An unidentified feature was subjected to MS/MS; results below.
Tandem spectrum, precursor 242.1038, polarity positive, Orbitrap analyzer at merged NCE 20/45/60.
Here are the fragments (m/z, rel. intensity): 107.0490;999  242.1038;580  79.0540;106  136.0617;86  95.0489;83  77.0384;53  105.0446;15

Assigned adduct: [M+H]+. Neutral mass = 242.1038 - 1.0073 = 241.0965 Da.
Formula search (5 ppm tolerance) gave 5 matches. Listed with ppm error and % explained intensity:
C12H11N5O +0.7 ppm, 100%
C8H16FNO6 +1.5 ppm, 0%
C12H19NS2 +2.6 ppm, 12%
C9H12FN5O2 -4.1 ppm, 100%
Rather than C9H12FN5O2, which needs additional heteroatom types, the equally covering C12H11N5O is selected (+0.7 ppm, RDBE 10).
Sub-formulas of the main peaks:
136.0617 C5H6N5+, loss of C7H6O; protonated adenine
107.0490 C7H7O+, loss of C5H5N5
95.0489 C6H7O+, loss of C6H5N5
79.0540 C6H7+, loss of C6H5N5O
77.0384 C6H5+, loss of C6H7N5O; phenyl
Matched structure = 3-[(9H-purin-6-ylamino)methyl]phenol, C12H11N5O, c1(CNc2ncnc3nc[nH]c23)cccc(O)c1
Chemical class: Purines and purine derivatives
